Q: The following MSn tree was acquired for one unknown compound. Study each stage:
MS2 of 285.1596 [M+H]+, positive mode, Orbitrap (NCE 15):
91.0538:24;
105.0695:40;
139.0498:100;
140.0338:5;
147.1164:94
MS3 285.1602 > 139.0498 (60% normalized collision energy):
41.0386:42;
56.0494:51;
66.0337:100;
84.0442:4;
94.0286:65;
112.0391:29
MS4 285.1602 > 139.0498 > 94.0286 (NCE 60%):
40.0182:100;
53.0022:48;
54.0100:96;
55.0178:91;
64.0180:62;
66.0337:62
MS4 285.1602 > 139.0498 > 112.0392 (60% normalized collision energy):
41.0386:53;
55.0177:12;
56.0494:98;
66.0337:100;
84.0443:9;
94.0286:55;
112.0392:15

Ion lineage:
C17H21N2O2+ -(C11H14)-> C6H7N2O2+ -(CH3NO)-> C5H4NO+
C17H21N2O2+ -(C11H14)-> C6H7N2O2+ -(CHN)-> C5H6NO2+
formula: C17H20N2O2
smiles: CC(C)(C)C(NC(=O)c1cccc(=O)[nH]1)c1ccccc1
